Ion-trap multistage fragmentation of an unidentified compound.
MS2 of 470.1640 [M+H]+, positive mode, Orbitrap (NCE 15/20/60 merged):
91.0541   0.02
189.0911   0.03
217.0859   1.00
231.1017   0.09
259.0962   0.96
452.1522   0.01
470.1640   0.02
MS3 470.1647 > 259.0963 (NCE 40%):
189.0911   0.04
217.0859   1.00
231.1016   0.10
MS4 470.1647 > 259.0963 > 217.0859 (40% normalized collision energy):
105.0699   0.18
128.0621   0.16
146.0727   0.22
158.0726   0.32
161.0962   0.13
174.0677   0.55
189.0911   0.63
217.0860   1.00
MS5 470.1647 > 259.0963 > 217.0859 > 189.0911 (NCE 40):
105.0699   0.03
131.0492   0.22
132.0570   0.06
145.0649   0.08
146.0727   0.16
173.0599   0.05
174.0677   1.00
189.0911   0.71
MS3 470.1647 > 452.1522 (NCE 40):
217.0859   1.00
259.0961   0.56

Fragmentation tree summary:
C25H28NO6S+ -(C10H13NO2S)-> C15H15O4+ -(C2H2O)-> C13H13O3+ -(CO)-> C12H13O2+
C25H28NO6S+ -(H2O)-> C25H26NO5S+
- What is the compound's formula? C25H27NO6S
- Name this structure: EiM07-20368
- In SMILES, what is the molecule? COc1ccc2c(C)c(CCC(=O)NC(CSCc3ccccc3)C(=O)O)c(=O)oc2c1C
